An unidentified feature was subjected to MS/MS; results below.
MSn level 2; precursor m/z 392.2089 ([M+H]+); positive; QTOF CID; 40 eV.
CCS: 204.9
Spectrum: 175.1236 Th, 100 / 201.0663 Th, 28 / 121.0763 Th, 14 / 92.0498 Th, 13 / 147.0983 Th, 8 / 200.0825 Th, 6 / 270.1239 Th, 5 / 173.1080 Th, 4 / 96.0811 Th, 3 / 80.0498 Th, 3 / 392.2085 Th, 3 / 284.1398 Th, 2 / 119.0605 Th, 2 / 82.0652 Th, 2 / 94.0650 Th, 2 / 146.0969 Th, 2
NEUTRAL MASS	391.2008
PRECURSOR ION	C22H26N5O2+
FRAGMENTS	201.0663 C11H9N2O2+; 200.0825 C11H10N3O+; 175.1236 C11H15N2+; 121.0763 C7H9N2+; 92.0498 C6H6N+
FORMULA	C22H25N5O2
RDBE	13
GROUPS	amide, methoxy, tertiary amine, benzene ring, pyridine, piperidine, pyrazole
SMILES	COc1cccc(-c2cc(C(=O)NC3CCN(Cc4ccncc4)CC3)[nH]n2)c1
